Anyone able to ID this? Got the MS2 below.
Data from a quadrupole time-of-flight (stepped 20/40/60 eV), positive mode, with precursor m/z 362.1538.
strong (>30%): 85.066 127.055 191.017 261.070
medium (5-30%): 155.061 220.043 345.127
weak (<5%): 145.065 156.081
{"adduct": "[M+NH4]+", "formula": "C18H20N2O3S", "smiles": "N#CCCN(C1CCOCC1)S(=O)(=O)c1ccc2ccccc2c1"}
